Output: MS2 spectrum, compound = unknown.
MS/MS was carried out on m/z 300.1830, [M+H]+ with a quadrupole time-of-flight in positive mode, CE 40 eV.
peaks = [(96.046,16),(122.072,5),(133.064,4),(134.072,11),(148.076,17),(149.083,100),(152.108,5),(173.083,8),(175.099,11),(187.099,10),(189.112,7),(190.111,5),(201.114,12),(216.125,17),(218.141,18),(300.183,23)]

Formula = C16H21N5O
Smiles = C=CCCC(=O)N1CCC(Nc2ccc3nc(C)cn3n2)C1
